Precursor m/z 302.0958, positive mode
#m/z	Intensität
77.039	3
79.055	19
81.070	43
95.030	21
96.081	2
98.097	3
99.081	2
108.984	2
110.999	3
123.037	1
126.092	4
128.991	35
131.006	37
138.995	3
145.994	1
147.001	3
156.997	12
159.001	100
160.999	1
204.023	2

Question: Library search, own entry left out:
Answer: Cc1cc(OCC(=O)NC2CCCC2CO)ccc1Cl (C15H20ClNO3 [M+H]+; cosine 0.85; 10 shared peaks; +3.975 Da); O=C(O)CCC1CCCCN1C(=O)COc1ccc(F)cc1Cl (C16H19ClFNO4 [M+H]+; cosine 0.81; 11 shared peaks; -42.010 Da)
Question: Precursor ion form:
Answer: [M+H]+
Question: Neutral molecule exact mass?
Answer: 301.0881
Question: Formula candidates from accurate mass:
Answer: C14H17ClFNO3 (+1.4 ppm), C10H18F3N3S2 (-3.0 ppm), C8H18ClFN5O2P (+4.8 ppm); 44 CHNOPSFCl formulas within 10 ppm
Question: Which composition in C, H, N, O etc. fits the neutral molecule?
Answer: C14H17ClFNO3
Question: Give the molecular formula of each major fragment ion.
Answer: 159.001 C7H5ClFO+; 131.006 C6H5ClF+; 128.991 C6H3ClF+; 95.030 C6H4F+; 81.070 C6H9+
Question: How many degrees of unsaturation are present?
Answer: 6
Question: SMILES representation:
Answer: CC(CO)(NC(=O)COc1ccc(Cl)c(F)c1)C1CC1
Question: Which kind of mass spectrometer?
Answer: Bruker timsTOF Pro 2
Question: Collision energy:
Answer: 40 eV
Question: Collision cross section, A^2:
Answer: 170.8
